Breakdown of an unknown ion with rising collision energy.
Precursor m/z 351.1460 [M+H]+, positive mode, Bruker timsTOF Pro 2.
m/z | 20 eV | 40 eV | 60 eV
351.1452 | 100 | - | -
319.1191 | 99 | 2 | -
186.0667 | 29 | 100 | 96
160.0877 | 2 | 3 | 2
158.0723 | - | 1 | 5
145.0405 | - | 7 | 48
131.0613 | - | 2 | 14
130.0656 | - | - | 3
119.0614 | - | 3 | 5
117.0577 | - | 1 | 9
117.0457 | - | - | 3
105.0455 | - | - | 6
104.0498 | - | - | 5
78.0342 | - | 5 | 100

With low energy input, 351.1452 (C19H19N4O3+) is the prominent product ion; with high energy input, 78.0342 (C5H4N+) is.
{"formula": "C19H18N4O3", "name": "methyl 2-methyl-3-[5-methyl-1-(pyridin-2-yl)-1H-pyrazole-4-amido]benzoate", "smiles": "Cc1c(C(=O)Nc2cccc(C(=O)OC)c2C)cnn1-c1ccccn1"}
